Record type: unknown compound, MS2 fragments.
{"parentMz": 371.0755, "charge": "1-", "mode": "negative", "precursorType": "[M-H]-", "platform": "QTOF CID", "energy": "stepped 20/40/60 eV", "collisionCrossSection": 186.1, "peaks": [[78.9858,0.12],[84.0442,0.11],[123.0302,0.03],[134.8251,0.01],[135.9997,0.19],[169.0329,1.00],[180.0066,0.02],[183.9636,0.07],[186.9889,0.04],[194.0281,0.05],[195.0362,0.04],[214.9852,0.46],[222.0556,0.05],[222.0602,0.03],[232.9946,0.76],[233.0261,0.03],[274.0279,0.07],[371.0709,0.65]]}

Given [M-H]-, one obtains M = 371.0755 + 1.0073 = 372.0828 Da.
Elemental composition C15H20N2O5S2 (+3.8 ppm, RDBE 7), picked from 156 formulas within 10 ppm.
Peak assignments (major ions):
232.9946 C8H9O4S2-, loss of C7H10N2O
214.9852 C8H7O3S2-, loss of C7H12N2O2
169.0329 C8H9O2S-, loss of C7H10N2O3S
135.9997 C7H4OS-, loss of C8H15N2O4S
78.9858 CH3O2S-, loss of C14H16N2O3S
Fragment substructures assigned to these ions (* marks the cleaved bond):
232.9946 *S(=O)(=O)c1cc(S(C)(=O)=O)ccc1C
169.0329 *c1cc(S(C)(=O)=O)ccc1C
78.9858 *S(C)(=O)=O
Our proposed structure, Cc1ccc(S(C)(=O)=O)cc1S(=O)(=O)N1CCN(C(=O)C2CC2)C1, matches the formula C15H20N2O5S2.
